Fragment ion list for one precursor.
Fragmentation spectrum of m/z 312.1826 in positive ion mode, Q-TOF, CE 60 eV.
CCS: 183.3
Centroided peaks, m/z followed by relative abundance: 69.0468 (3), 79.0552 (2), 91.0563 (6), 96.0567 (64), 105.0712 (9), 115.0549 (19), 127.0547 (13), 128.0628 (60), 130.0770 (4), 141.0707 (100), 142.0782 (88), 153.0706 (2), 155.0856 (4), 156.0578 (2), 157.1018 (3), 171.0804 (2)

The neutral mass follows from [M+H]+ as 312.1826 - 1.0073 = 311.1753 Da.
Of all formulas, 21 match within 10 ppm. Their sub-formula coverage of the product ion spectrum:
C14H22FN5O2 -1.4 ppm, 67%
C17H21N5O +2.3 ppm, 94%
C15H26N3O2P -3.0 ppm, 65%
C10H26N5O4P +9.9 ppm, 68%
Given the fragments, C17H21N5O is the most plausible formula (+2.3 ppm; RDBE 10).
Sub-formulas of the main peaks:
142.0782 C11H10+, loss of C6H12N5O
141.0707 C11H9+, loss of C6H13N5O
128.0628 C10H8+, loss of C7H14N5O
127.0547 C10H7+, loss of C7H15N5O
115.0549 C9H7+, loss of C8H15N5O
96.0567 C4H6N3+, loss of C13H16N2O
91.0563 C7H7+, loss of C10H15N5O
Possible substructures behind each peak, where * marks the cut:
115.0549 *C=C(*)c1cccc(C)c1
96.0567 *Cc1ncn(C)n1
91.0563 *c1cccc(C)c1
Identity: N-[(1-methyl-1H-1,2,4-triazol-3-yl)methyl]-4-(3-methylphenyl)-1,2,3,6-tetrahydropyridine-1-carboxamide, C17H21N5O, structure C(=O)(NCc1ncn(C)n1)N1CC=C(c2cccc(C)c2)CC1.
